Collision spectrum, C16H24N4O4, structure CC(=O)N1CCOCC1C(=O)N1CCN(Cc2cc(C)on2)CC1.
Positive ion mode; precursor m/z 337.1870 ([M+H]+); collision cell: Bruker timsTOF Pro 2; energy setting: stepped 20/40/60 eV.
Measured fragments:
337.1875,4 = C16H25N4O4+; 182.1295,28 = C9H16N3O+; 156.0663,74 = C7H10NO3+; 128.0713,72 = C6H10NO2+; 99.0922,7 = C5H11N2+; 86.0610,100 = C4H8NO+
Ion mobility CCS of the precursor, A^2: 176.6
